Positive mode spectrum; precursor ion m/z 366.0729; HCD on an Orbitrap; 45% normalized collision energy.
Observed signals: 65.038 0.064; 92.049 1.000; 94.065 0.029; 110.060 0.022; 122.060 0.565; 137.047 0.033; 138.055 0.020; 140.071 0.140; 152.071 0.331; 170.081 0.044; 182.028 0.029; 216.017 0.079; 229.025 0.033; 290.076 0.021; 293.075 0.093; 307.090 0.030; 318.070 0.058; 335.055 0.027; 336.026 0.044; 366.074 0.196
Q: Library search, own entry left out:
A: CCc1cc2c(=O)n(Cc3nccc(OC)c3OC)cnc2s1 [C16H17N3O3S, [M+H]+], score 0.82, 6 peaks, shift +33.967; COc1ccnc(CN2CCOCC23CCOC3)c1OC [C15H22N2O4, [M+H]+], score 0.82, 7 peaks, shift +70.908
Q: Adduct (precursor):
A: [M+H-H2O]+
Q: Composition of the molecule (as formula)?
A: C16H15F2N3O4S
Q: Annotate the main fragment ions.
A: 152.071 C8H10NO2+; 122.060 C7H8NO+; 92.049 C6H6N+
Q: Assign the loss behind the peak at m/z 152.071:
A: C8H4F2N2OS
Q: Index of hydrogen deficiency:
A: 10
Q: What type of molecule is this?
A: Sulfinylbenzimidazoles
Q: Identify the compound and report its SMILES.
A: COc1ccnc(C[S+]([O-])c2nc3ccc(OC(F)F)cc3[nH]2)c1OC
Q: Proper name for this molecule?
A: pantoprazole
